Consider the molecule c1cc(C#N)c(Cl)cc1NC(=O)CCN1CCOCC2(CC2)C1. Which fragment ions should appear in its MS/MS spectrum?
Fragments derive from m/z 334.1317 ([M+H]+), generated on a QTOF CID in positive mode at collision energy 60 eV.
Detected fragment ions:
- 179.0373 / 11% [C9H8ClN2+]
- 179.0014 / 27% [C8H4ClN2O+]
- 164.0014 / 17%
- 151.0065 / 100% [C7H4ClN2+]
- 143.0611 / 10% [C9H7N2+]
- 140.1075 / 26% [C8H14NO+]
- 135.9950 / 25% [C7H3ClN+]
- 123.9952 / 51% [C6H3ClN+]
- 112.0758 / 35% [C6H10NO+]
- 96.0811 / 12% [C6H10N+]
- 94.0655 / 21% [C6H8N+]
- 82.0653 / 24% [C5H8N+]
